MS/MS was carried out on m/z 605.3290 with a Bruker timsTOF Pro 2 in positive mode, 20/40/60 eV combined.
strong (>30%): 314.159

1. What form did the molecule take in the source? [2M+Na]+
2. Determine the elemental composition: C14H21N5O2
3. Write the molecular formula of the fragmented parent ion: C28H42N10NaO4+
4. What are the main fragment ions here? 314.159 C14H21N5NaO2+
